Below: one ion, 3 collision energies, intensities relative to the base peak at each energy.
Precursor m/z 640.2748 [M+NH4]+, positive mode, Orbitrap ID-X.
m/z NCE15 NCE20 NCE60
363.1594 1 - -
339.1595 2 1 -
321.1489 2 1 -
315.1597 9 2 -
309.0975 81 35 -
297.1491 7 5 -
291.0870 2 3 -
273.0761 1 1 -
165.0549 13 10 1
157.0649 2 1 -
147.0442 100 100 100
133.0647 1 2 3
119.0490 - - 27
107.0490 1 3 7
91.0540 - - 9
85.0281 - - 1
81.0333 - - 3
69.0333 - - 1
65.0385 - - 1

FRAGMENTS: 309.0975 C15H17O7+; 165.0549 C9H9O3+; 147.0442 C9H7O2+; 119.0490 C8H7O+
FORMULA: C34H38O11
SMILES: c1(CCC(=O)CC(CCc2ccc(O)cc2)OC2OC(COC(=O)C=Cc3ccc(O)cc3)C(O)C(O)C2O)ccc(O)cc1
